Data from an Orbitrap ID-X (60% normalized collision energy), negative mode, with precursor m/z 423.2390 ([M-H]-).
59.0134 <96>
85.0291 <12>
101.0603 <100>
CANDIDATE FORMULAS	C19H32F4N4O2 (+0.3 ppm), C23H36O7 (+0.4 ppm), C20H28N10O (+3.6 ppm), C12H29F5N10O (+4.0 ppm); 38 CHNOPSFCl formulas within 5 ppm
FORMULA	C23H36O7
GROUPS	carboxylic acid, ester, alcohol
SMILES	CCC(C)C(=O)OC1CC(O)C=C2C=CC(C)C(CCC(O)CC(O)CC(=O)O)C21
NAME	pravastatin
